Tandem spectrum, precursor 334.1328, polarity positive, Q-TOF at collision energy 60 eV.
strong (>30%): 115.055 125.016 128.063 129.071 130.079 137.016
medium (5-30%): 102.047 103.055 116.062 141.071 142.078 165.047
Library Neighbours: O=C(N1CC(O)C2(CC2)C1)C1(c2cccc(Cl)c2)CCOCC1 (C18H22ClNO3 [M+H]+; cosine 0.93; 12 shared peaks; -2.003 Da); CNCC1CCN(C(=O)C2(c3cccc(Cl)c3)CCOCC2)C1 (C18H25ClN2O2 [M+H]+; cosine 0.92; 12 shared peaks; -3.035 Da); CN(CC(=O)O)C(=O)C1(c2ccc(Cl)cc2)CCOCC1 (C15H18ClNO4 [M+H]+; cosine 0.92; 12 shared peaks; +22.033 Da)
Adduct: [M+H]+
Formula: C17H20ClN3O2
Rdbe: 9
Smiles: CCn1cc(NC(=O)C2(c3cccc(Cl)c3)CCOCC2)cn1
